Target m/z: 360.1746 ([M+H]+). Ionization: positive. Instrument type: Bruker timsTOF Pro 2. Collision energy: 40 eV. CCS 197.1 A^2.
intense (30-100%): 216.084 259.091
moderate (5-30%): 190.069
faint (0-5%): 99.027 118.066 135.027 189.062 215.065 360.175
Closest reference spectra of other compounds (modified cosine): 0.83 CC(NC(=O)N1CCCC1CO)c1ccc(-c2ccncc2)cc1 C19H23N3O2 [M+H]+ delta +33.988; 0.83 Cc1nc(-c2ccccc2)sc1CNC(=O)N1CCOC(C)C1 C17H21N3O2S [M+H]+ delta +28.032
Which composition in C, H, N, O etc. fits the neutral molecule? C19H25N3O2S
Main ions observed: 259.091 C14H15N2OS+, 216.084 C13H14NS+, 190.069 C11H12NS+
Predicted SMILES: Cc1nc(-c2ccc(C)cc2)sc1C(C)NC(=O)NC1CCOCC1
